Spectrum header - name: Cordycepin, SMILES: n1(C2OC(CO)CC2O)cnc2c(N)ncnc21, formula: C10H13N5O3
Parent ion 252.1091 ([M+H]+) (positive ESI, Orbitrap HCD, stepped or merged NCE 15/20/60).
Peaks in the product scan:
mass/charge|Int.|Ion
69.0333|21|C4H5O+
94.0398|23|
119.0351|72|C5H3N4+
136.0616|999|C5H6N5+
252.1093|139|C10H14N5O3+
